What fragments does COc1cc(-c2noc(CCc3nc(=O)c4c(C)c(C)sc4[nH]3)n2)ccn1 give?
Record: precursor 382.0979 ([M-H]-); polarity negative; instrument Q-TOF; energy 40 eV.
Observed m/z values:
peaks = [(119.025,4),(148.052,11,"C7H6N3O-"),(152.019,4),(174.029,31,"C8H4N3O2-"),(189.055,61),(193.044,100,"C9H9N2OS-"),(203.023,3),(204.037,10),(205.045,58,"C10H9N2OS-"),(206.041,4),(232.057,19),(382.099,11,"C18H16N5O3S-")]
CCS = 271.0
